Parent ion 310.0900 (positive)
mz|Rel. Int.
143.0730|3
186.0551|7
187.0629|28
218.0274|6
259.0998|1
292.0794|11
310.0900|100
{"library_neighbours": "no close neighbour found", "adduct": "[M+H]+", "formula": "C18H15NO2S", "precursor_ion": "C18H16NO2S+", "fragments": "292.0794 C18H14NOS+; 218.0274 C11H8NO2S+; 187.0629 C11H9NO2+; 186.0551 C11H8NO2+", "groups": "carboxylic acid, thioether, benzene ring, pyridine", "name": "2-{[(4-methylphenyl)sulfanyl]methyl}-3-quinolinecarboxylic acid", "smiles": "Cc1ccc(SCc2nc3ccccc3cc2C(=O)O)cc1", "instrument": "Orbitrap ID-X", "collision_energy": "NCE 20"}
